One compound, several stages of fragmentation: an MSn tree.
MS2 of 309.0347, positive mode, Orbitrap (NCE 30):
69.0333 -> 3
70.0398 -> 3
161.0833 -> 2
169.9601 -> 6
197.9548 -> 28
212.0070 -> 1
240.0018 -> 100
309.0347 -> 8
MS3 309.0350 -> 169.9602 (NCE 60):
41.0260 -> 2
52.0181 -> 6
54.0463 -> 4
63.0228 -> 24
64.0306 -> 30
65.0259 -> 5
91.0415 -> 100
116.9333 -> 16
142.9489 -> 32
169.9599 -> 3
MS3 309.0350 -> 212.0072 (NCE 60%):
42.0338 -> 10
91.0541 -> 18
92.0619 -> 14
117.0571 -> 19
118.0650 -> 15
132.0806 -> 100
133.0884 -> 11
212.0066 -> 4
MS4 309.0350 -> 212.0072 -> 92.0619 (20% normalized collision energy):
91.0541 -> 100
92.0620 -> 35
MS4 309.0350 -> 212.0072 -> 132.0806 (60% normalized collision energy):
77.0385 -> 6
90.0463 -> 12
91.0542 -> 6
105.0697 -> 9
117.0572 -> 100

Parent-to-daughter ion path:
C12H14BrN4O+ -(C6H9N3O)-> C6H5BrN+
C12H14BrN4O+ -(C3H3N3O)-> C9H11BrN+ -(BrH)-> C9H10N+
Adduct: [M+H]+. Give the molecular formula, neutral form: C12H13BrN4O. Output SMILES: CC(Cn1cncn1)C(=O)Nc1ccc(Br)cc1.
